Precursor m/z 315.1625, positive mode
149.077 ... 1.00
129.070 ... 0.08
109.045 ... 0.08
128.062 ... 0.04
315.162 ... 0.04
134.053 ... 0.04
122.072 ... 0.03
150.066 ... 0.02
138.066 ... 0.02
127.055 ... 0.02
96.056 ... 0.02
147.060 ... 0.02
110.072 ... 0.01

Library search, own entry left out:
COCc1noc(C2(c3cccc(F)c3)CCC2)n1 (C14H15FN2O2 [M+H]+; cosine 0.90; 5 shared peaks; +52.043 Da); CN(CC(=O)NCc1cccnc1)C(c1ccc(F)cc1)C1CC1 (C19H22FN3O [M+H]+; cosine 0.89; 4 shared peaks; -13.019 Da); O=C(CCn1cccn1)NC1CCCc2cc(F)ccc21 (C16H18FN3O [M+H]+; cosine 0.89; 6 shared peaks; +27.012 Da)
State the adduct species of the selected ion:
[M+H]+
Give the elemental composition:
C17H19FN4O
Parent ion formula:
C17H20FN4O+
Which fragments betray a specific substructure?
109.045 = fluorobenzyl
Substructure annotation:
amide; benzene ring; aryl fluoride
Please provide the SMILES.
c1cc(C2CC2)cc(F)c1CNC(=O)C1CCc2nncn2C1
MS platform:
Bruker timsTOF Pro 2
Collision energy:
40 eV
CCS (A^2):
178.6
